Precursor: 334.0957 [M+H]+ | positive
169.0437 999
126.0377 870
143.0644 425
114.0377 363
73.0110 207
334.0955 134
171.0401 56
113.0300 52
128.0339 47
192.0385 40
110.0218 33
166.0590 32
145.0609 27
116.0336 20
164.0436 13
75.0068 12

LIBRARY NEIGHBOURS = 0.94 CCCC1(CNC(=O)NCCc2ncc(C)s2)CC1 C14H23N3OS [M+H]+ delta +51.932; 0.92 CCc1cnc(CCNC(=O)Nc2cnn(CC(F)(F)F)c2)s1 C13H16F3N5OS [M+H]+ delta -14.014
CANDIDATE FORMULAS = C15H16N3O4P (+1.7 ppm), C12H20ClF3NO2P (+3.6 ppm), C12H14F3N5OS (+3.9 ppm), C14H12F5N3O (-4.9 ppm); 74 CHNOPSFCl formulas within 10 ppm
FORMULA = C12H14F3N5OS
FRAGMENTS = 169.0437 C7H9N2OS+; 126.0377 C6H8NS+; 114.0377 C5H8NS+
SMILES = Cc1cnc(CCNC(=O)Nc2cnn(CC(F)(F)F)c2)s1
INSTRUMENT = Bruker timsTOF Pro 2
COLLISION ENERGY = stepped 20/40/60 eV
CCS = 174.3
